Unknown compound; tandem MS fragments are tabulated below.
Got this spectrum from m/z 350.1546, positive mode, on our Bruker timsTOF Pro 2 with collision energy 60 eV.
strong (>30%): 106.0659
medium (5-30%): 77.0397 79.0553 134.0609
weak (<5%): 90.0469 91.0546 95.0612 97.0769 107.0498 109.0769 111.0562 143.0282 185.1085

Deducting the [M+H]+ adduct from the precursor gives 350.1546 - 1.0073 = 349.1473 Da.
Got 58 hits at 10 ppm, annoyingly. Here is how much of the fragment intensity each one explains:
C12H18F3N7O2 -0.2 ppm, 100%
C15H17F2N7O +3.0 ppm, 100%
C15H20FN7S -3.3 ppm, 100%
C17H23N3O3S +3.8 ppm, 100%
C17H23N3O3S or C12H18F3N7O2? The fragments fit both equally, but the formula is C17H23N3O3S (+3.8 ppm, RDBE 8).
Working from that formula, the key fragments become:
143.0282 C5H7N2OS+, loss of C12H17NO2
134.0609 C8H8NO+, loss of C9H16N2O2S
106.0659 C7H8N+, loss of C10H16N2O3S
79.0553 C6H7+, loss of C11H17N3O3S
77.0397 C6H5+, loss of C11H19N3O3S; phenyl
Each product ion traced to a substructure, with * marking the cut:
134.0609 *Cc1ccc(C(N)=O)cc1
79.0553 *c1ccc(*)cc1
77.0397 *c1ccc(*)cc1
Spectrum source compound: Cc1nc(S(=O)(=O)Cc2ccc(C(N)=O)cc2)n(CC(C)C)c1C, C17H23N3O3S.
